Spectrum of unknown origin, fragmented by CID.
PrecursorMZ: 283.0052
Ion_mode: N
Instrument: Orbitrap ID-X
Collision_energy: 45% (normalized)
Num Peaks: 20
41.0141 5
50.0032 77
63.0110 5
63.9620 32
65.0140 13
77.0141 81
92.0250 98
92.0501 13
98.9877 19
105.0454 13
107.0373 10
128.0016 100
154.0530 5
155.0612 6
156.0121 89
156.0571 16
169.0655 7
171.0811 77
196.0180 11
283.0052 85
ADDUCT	[M-H]-
FORMULA	C10H9ClN4O2S
NAME	Sulfachloropyridazine
SMILES	Nc1ccc(S(=O)(=O)Nc2ccc(Cl)nn2)cc1
